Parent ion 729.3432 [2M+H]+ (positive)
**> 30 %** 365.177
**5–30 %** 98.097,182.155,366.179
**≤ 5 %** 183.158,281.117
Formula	C16H24N6O2S
Fragments	182.155 C11H20NO+; 98.097 C6H12N+
Groups	amide; thioether; piperidine
Smiles	Cc1nn2c(SCC3CCN(C(=O)C(C)(C)C)CC3)nnc2nc1O
Instrument	Bruker timsTOF Pro 2
Collision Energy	40 eV
Ccs	255.2
